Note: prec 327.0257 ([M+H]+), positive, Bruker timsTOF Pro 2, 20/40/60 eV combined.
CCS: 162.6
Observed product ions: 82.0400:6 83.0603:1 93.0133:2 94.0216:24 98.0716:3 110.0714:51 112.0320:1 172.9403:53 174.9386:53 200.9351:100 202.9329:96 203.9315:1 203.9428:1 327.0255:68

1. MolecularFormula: C12H12BrFN4O
2. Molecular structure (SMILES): CCn1cnnc1CNC(=O)c1cc(F)ccc1Br
